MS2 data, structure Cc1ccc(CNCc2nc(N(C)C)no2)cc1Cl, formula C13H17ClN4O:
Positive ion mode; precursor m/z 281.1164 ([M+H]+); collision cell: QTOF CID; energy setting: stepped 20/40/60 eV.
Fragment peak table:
MAJOR, over 30% at m/z 139.0316.
MODERATE, 5 to 30% at m/z 77.0396 / 103.0549.
MINOR, up to 5% at m/z 102.0472 / 114.0668 / 168.0582.
